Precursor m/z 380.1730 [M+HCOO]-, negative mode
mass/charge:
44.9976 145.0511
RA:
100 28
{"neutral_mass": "335.1746", "candidate_formulas": "C11H23ClFN9 (-0.3 ppm), C19H21N5O (+0.6 ppm), C8H24ClF2N9O (-3.7 ppm), C18H25NO5 (+4.5 ppm); 14 CHNOPSFCl formulas within 5 ppm", "formula": "C19H21N5O", "smiles": "CCC(C(=O)NCCn1ccc(-c2cnccn2)n1)c1ccccc1", "instrument": "Orbitrap ID-X", "collision_energy": "60% (normalized)"}
